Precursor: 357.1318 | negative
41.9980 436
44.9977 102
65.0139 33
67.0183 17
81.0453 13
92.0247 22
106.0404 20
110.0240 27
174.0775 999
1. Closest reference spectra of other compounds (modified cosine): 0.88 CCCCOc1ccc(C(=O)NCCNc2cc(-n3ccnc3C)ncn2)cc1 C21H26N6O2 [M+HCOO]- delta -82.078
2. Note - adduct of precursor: [M+HCOO]-
3. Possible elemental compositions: C15H16N6O2 (+0.4 ppm), C12H25O7P (-0.6 ppm), C7H17F5N6O2 (+0.9 ppm), C14H26ClFO2S (+3.2 ppm); 23 CHNOPSFCl formulas within 5 ppm
4. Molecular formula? C15H16N6O2
5. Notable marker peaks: 41.9980 = cyanate
6. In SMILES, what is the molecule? Cc1nccn1-c1cc(NCCNC(=O)c2ccco2)ncn1
7. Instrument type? Orbitrap ID-X
8. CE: NCE 60
